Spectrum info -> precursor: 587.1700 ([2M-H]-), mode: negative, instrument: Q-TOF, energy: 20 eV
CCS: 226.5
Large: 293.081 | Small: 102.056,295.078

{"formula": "C13H15ClN4O2", "precursor_ion": "C26H29Cl2N8O4-", "fragments": "293.081 C13H14ClN4O2-", "smiles": "CC(C(=O)O)N(C)Cc1cn(-c2ccc(Cl)cc2)nn1"}
